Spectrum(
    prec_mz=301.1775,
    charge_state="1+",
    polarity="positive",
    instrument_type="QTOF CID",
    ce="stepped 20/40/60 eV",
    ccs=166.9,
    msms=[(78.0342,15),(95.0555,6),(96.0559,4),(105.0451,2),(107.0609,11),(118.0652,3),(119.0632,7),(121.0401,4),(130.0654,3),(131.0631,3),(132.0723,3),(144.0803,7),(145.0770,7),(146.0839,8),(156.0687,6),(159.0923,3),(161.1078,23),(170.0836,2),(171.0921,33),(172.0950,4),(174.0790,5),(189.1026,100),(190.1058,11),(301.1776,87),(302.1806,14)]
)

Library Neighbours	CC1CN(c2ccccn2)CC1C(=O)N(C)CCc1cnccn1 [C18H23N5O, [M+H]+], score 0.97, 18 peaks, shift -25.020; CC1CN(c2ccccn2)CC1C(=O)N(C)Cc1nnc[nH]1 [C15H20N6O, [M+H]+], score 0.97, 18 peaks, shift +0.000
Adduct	[M+H]+
Neutral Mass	300.1699
Formula	C15H20N6O
Fragments	189.1026 C11H13N2O+; 171.0921 C11H11N2+; 161.1078 C10H13N2+; 107.0609 C6H7N2+; 78.0342 C5H4N+
Smiles	CC1CN(c2ccccn2)CC1C(=O)NCc1ncnn1C
